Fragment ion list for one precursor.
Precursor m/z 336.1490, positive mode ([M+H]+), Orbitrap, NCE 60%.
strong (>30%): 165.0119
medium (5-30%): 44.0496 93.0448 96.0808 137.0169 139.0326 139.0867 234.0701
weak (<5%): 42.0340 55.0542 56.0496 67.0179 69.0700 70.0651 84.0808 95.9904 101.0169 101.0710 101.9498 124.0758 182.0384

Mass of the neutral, [M+H]+ basis: 336.1490 - 1.0073 = 335.1417 Da
25 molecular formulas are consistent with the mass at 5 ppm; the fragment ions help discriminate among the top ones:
C9H20F3N5O5 +0.2 ppm, 64%
C15H21N5O2S +0.4 ppm, 99%
C12H22FN5O3S -3.0 ppm, 49%
C9H20F3N5O5 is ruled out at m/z 139.0326, a fragment that C15H21N5O2S explains as C6H7N2S+.
The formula C15H21N5O2S best accounts for the observed fragments, at +0.4 ppm and RDBE 8.
Interpreting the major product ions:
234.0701 C11H12N3OS+, loss of C4H10N2O
165.0119 C7H5N2OS+, loss of C8H17N3O
139.0867 C7H11N2O+, loss of C8H11N3OS
139.0326 C6H7N2S+, loss of C9H15N3O2
137.0169 C6H5N2S+, loss of C9H17N3O2
96.0808 C6H10N+, loss of C9H12N4O2S
44.0496 C2H6N+, loss of C13H16N4O2S
Substructures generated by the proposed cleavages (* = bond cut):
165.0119 *C(=O)c1sc2nccn2c1C
139.0326 *c1sc2nccn2c1C
137.0169 *c1sc2nccn2c1C
96.0808 *CN1CCC(*)CC1
Solution: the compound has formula C15H21N5O2S and SMILES CNC(=O)CN1CCC(NC(=O)c2sc3nccn3c2C)CC1.
